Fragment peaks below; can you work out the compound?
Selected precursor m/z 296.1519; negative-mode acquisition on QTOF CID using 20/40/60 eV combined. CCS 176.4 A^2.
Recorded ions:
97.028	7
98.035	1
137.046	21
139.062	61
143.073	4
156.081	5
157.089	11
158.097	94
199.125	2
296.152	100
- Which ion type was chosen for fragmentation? [M-H]-
- Neutral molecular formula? C16H19N5O
- Resolved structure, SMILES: Cc1ccc2[nH]c(CN3CCn4c(n[nH]c4=O)C3)cc2c1C
